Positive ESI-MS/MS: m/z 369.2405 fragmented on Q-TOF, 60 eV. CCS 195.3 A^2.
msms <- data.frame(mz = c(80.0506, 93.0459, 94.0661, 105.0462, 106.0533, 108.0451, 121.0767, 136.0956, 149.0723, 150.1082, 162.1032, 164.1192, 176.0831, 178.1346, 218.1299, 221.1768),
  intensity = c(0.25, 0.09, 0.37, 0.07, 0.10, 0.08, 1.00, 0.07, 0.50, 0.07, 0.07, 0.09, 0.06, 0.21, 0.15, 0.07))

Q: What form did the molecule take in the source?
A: [M+H]+
Q: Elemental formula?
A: C20H28N6O
Q: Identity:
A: 4-[4-(3-cyclopropyl-1-methyl-1H-pyrazole-4-carbonyl)piperazin-1-yl]-6-methyl-2-(propan-2-yl)pyrimidine
Q: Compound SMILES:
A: Cc1cc(N2CCN(C(=O)c3cn(C)nc3C3CC3)CC2)nc(C(C)C)n1
